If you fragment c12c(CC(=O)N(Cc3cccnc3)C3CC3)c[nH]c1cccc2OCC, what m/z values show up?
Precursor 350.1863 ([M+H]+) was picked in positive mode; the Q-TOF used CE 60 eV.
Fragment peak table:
92.050 (44)
93.058 (29)
94.065 (17)
103.054 (19)
117.058 (18)
118.066 (32)
130.066 (86)
131.073 (100)
146.061 (92)
146.097 (42)
159.068 (19)
174.092 (17)
CCS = 175.0
